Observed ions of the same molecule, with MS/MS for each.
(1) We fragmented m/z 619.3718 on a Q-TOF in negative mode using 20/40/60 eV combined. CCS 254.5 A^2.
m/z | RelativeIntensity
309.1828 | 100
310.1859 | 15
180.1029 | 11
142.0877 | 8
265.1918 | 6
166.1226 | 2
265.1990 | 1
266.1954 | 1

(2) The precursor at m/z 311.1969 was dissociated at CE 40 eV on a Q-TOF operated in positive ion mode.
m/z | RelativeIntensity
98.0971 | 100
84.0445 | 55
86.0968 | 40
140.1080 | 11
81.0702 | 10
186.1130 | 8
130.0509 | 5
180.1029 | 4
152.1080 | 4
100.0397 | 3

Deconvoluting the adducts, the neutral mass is 310.1895 from 619.3718 as [2M-H]-, 310.1896 from 311.1969 as [M+H]+.
So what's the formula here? C16H26N2O4. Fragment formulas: from the [M+H]+ precursor, 140.1080 C8H14NO+; 98.0971 C6H12N+; 86.0968 C5H12N+; 84.0445 C4H6NO+; 81.0702 C6H9+. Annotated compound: 1-[1-(2-methylpropyl)-5-oxopyrrolidine-3-amido]cyclohexane-1-carboxylic acid. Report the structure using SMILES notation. CC(C)CN1CC(C(=O)NC2(C(=O)O)CCCCC2)CC1=O.
